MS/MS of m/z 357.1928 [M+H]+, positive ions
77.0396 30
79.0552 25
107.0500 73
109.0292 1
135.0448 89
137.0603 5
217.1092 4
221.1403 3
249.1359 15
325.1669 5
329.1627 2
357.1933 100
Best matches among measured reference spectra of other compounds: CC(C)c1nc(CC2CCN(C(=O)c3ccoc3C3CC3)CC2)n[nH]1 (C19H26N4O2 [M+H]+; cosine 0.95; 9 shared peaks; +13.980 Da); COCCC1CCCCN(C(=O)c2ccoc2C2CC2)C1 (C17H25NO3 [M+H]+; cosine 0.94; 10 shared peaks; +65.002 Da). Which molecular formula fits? C19H24N4O3. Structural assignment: COCc1n[nH]c(C2CN(C(=O)c3ccoc3C3CC3)CC2C2CC2)n1. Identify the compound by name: 5-[(3R,4R)-4-cyclopropyl-1-(2-cyclopropylfuran-3-carbonyl)pyrrolidin-3-yl]-3-(methoxymethyl)-1H-1,2,4-triazole. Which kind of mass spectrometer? Bruker timsTOF Pro 2. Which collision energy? 20/40/60 eV combined. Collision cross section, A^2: 185.1.
